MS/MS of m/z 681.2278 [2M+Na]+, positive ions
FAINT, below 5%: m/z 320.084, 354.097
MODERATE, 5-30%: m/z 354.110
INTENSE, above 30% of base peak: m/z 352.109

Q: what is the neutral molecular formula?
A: C17H19N3O2S
Q: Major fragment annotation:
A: 352.109 C17H19N3NaO2S+
Q: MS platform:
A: Bruker timsTOF Pro 2
Q: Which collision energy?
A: 40 eV
Q: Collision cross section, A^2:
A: 260.4
